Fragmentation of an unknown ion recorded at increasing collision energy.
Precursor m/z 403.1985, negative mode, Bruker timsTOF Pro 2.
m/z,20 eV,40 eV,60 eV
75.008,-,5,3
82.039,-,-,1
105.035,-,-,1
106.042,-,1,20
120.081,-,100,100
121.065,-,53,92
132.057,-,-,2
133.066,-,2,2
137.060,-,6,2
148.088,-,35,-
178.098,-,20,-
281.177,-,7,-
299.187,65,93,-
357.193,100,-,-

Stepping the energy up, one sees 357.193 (C19H25N4O3-) lose its lead to 120.081 (C8H10N-).
1. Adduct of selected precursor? [M+HCOO]-
2. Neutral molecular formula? C19H26N4O3
3. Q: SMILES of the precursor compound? CCc1ccc(OCC(=O)NCC2CC(c3nncn3C)CC2O)cc1
